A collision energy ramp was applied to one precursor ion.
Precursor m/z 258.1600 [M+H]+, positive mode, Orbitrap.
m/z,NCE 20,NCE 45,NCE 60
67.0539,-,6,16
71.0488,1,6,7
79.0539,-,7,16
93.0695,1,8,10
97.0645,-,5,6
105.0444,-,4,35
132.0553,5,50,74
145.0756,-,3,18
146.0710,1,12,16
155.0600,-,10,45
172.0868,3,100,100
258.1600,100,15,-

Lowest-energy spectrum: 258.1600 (C15H20N3O+) on top. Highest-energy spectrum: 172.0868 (C10H10N3+) on top.
Which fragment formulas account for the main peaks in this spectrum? 172.0868 C10H10N3+; 155.0600 C10H7N2+; 146.0710 C8H8N3+; 145.0756 C9H9N2+; 132.0553 C7H6N3+; 105.0444 C6H5N2+; 93.0695 C7H9+; 79.0539 C6H7+. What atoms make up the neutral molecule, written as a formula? C15H19N3O. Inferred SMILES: N#Cc1cccnc1N1CCCC1C1CCCOC1.
